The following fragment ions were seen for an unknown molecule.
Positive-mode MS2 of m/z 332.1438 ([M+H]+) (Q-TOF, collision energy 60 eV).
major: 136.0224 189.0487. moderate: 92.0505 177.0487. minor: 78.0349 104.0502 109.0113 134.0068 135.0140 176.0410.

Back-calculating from [M+H]+, 332.1438 - 1.0073 yields a neutral mass of 331.1365 Da.
Accurate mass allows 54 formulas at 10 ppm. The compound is C17H21N3O2S (+3.2 ppm, 9 rings plus double bonds).
Which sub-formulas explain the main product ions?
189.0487 C10H9N2S+, loss of C7H13NO2
177.0487 C9H9N2S+, loss of C8H13NO2
176.0410 C9H8N2S+, loss of C8H14NO2
104.0502 C7H6N+, loss of C10H16N2O2S
92.0505 C6H6N+, loss of C11H16N2O2S
78.0349 C5H4N+, loss of C12H18N2O2S
The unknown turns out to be 2-(cyclopentyloxy)-N-{2-[4-(pyridin-2-yl)-1,3-thiazol-2-yl]ethyl}acetamide; its formula is C17H21N3O2S and its SMILES is O=C(COC1CCCC1)NCCc1nc(-c2ccccn2)cs1.
